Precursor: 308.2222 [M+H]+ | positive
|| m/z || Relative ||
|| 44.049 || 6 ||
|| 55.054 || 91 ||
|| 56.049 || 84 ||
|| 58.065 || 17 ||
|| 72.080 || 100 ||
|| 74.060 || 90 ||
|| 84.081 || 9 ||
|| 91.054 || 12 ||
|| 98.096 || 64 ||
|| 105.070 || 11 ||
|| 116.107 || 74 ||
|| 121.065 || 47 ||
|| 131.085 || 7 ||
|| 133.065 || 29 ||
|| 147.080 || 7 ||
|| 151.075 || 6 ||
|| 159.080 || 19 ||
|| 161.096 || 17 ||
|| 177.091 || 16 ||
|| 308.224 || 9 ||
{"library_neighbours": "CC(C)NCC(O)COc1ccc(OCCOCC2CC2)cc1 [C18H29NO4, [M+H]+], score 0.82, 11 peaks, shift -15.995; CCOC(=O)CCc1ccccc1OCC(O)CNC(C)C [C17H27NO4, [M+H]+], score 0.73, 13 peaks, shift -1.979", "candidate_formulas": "C18H29NO3 (+0.6 ppm), C16H31F2NS (+1.3 ppm), C15H30FNO4 (-3.1 ppm); 6 CHNOPSFCl formulas within 5 ppm", "formula": "C18H29NO3", "precursor_ion": "C18H30NO3+", "fragments": "116.107 C6H14NO+, 74.060 C3H8NO+, 72.080 C4H10N+, 56.049 C3H6N+, 55.054 C4H7+", "rdbe": "5", "smiles": "CC(C)NCC(O)COc1ccc(CCOCC2CC2)cc1", "name": "Levobetaxolol", "instrument": "Orbitrap ID-X", "collision_energy": "NCE 45"}
